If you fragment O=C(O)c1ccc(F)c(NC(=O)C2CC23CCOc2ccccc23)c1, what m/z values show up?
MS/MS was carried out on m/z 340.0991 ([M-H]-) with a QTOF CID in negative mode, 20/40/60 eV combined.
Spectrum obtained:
{"peaks": {"90.033": [7, "C6H4N-"], "109.032": 9, "110.040": [100, "C6H5FN-"], "118.029": [10, "C7H4NO-"], "132.045": [5, "C8H6NO-"], "159.082": [7, "C11H11O-"], "169.065": [6, "C12H9O-"], "185.061": [14, "C12H9O2-"], "276.104": 18, "296.108": [64, "C18H15FNO2-"], "320.093": [25, "C19H14NO4-"], "340.099": [88, "C19H15FNO4-"]}}
Collision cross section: 180.2
